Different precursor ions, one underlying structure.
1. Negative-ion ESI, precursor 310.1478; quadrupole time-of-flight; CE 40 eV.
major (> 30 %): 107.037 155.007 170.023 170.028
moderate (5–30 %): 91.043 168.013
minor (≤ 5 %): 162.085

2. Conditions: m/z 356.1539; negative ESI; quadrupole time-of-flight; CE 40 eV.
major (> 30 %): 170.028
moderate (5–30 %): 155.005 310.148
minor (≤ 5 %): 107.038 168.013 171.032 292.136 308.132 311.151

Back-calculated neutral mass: 311.1551 from 310.1478 as [M-H]-, 311.1557 from 356.1539 as [M+HCOO]-.
{"formula": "C16H25NO3S", "fragments": "from the [M-H]- precursor, 170.028 C7H8NO2S-, 168.013 C7H6NO2S-, 155.007 C6H5NO2S-, 91.043 C6H5N-", "smiles": "CS(=O)(=O)c1ccc(NCCCC2CCCCC2O)cc1"}
